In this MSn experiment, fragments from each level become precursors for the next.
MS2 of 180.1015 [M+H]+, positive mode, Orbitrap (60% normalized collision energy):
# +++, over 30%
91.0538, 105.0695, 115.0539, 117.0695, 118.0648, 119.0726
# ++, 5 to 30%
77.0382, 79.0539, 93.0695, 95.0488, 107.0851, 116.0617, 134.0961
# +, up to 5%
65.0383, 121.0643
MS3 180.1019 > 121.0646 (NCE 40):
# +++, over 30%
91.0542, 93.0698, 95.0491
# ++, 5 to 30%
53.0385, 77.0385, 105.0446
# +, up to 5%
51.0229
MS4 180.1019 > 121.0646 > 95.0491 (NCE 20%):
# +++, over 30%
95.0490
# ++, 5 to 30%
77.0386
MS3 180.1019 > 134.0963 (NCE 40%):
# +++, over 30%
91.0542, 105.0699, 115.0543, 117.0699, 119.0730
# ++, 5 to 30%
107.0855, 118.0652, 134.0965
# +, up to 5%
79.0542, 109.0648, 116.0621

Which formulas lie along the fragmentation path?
C10H14NO2+ -(C2H5NO)-> C8H9O+ -(C2H2)-> C6H7O+
C10H14NO2+ -(CH2O2)-> C9H12N+
1. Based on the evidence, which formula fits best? C10H13NO2
2. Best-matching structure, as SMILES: Cc1ccc(CC(N)C(=O)O)cc1
